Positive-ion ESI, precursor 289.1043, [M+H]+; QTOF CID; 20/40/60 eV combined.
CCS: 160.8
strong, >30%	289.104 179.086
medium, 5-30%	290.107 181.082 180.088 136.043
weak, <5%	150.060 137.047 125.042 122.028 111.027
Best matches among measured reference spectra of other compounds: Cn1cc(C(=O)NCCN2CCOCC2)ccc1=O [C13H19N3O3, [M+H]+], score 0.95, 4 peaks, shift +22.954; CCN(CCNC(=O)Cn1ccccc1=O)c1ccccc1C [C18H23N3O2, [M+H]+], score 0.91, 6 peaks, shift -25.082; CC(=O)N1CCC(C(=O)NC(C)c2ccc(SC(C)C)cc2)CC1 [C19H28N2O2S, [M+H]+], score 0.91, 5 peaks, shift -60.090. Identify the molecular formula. C12H20N2O2S2. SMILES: CCS(=O)(=O)NCCCN1CCc2sccc2C1.
